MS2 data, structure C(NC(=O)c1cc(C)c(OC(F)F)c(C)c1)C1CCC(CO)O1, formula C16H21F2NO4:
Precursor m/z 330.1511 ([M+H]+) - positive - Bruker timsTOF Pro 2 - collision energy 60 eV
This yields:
strong (>30%): 149.0604
medium (5-30%): 77.0395 91.0552 93.0704 [C7H9+] 97.0454 103.0553 121.0652 [C8H9O+] 123.0613 199.0575 [C10H9F2O2+]
weak (<5%): 101.0392 102.0467 [C8H6+]
Ion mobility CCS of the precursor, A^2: 249.2
